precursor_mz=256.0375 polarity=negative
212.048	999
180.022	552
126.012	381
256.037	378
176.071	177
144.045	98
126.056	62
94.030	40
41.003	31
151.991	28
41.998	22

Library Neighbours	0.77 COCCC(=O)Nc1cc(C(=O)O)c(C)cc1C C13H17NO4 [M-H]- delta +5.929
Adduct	[M-H]-
Neutral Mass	257.0455
Formula	C11H12ClNO4
Fragments	212.048 C10H11ClNO2-; 180.022 C9H7ClNO-; 176.071 C10H10NO2-; 144.045 C9H6NO-; 126.012 C6H5ClN-
Groups	carboxylic acid, amide, methoxy, benzene ring, aryl chloride
Smiles	COC(C)C(=O)Nc1ccc(Cl)c(C(=O)O)c1
Instrument	Orbitrap ID-X, MSn scans merged into one pseudo-MS2
Collision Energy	NCE 15/20/40/60 merged
